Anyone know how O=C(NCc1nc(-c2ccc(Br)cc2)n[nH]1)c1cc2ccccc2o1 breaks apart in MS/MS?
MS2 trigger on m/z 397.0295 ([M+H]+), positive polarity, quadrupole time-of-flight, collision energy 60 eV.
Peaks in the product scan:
181.961 (53), 180.966 (2), 145.029 (100, C9H5O2+), 103.042 (3), 102.047 (2, C8H6+), 89.039 (61, C7H5+)
